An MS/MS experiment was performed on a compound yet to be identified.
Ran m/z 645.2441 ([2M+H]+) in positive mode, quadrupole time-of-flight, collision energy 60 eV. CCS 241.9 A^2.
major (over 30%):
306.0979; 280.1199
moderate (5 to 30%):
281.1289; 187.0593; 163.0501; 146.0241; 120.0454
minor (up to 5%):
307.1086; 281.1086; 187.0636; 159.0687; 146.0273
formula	C16H14N6O2
smiles	NC(=O)Nc1cccc(C(=O)Nc2cccc(-c3nnc[nH]3)c2)c1
